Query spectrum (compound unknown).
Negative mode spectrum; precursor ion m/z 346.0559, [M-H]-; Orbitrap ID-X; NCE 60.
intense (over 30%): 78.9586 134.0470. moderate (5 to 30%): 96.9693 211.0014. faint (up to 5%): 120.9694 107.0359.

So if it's [M-H]-, the molecule itself is 346.0559 + 1.0073 = 347.0632 Da.
Entry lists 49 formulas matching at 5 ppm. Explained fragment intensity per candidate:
C11H14ClN5O6 -0.2 ppm, 100%
C10H14N5O7P +0.3 ppm, 100%
C8H16F2N5O4PS +0.9 ppm, 100%
C11H10N9O3P -3.6 ppm, 86%
C12H15ClFN5O2S +3.7 ppm, 80%
Coverage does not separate C10H14N5O7P from C11H14ClN5O6; the formula is C10H14N5O7P (+0.3 ppm, RDBE 7).
Interpreting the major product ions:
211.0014 C5H8O7P-, loss of C5H5N5
134.0470 C5H4N5-, loss of C5H9O7P; deprotonated adenine
120.9694 C2H2O4P-, loss of C8H11N5O3
96.9693 H2O4P-, loss of C10H11N5O3; dihydrogen phosphate
78.9586 O3P-, loss of C10H13N5O4; metaphosphate
Possible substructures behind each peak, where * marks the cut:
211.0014 *C1OC(CO)C(OP(=O)(O)O)C1O
134.0470 *n1cnc2c(N)ncnc21
96.9693 *OP(=O)(O)O
78.9586 *P(=O)(O)O
Compound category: Nucleosides, nucleotides, and analogues / Ribonucleoside 3'-phosphates
The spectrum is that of 3'-Adenylic acid, C10H14N5O7P, SMILES Nc1ncnc2c1ncn2C1OC(CO)C(OP(=O)(O)O)C1O.
